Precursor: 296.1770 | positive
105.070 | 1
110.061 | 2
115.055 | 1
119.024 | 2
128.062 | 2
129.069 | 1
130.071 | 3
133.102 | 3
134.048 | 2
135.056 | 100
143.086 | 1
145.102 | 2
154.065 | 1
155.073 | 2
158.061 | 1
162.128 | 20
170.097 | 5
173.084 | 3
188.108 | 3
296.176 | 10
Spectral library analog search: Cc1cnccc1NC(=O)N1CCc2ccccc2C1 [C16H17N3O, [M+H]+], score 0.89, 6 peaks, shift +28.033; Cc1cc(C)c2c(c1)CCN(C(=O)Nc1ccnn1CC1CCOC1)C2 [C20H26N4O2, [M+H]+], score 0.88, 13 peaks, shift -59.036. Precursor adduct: [M+H]+. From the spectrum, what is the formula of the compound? C18H21N3O. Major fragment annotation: 173.084 C11H11NO+; 170.097 C12H12N+; 162.128 C11H16N+; 135.056 C7H7N2O+. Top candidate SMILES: Cc1cc(C)c2c(c1)CCN(C(=O)Nc1ccnc(C)c1)C2. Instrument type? Bruker timsTOF Pro 2. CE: 20/40/60 eV combined.
